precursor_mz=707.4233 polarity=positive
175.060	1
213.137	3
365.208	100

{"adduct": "[2M+Na]+", "formula": "C18H26N6O", "smiles": "CC(Cn1cncn1)NC(=O)N1CCN(Cc2ccccc2)CC1C", "instrument": "Bruker timsTOF Pro 2", "collision_energy": "40 eV", "ccs": "275.9"}
